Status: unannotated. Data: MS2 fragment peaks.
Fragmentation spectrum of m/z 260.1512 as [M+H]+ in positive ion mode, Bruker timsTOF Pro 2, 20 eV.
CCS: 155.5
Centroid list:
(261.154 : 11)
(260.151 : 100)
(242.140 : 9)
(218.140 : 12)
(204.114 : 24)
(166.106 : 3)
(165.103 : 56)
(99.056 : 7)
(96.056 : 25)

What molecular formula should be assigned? C13H17N5O. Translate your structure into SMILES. c1(NC2CCC(Cc3nnc(C)o3)C2)ncccn1.
